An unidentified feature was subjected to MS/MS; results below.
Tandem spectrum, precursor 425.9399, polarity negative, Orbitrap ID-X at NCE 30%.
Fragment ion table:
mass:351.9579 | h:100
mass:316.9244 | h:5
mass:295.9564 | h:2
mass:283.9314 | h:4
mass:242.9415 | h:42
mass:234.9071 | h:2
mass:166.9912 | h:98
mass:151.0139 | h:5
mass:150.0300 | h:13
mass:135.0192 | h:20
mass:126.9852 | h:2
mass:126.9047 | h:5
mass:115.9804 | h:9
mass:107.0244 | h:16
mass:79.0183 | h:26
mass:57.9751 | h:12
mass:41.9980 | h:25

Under [M-H]-, neutral M equals 425.9399 + 1.0073 = 426.9472 Da.
Elemental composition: C14H10IN3O3S, -3.7 ppm, RDBE 11.
MS2 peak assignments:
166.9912 C6H3N2O2S-, loss of C8H6INO
135.0192 C6H3N2O2-, loss of C8H6INOS
126.9047 I-, loss of C14H9N3O3S; iodide
107.0244 C5H3N2O-, loss of C9H6INO2S
57.9751 CNS-, loss of C13H9IN2O3
41.9980 CNO-, loss of C13H9IN2O2S; cyanate
Fragments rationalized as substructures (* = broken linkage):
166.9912 *Sc1nnc(-c2ccco2)o1
135.0192 *c1nnc(-c2ccco2)o1
The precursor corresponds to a C14H10IN3O3S species with structure O=C(CSc1nnc(-c2ccco2)o1)Nc1ccc(I)cc1.
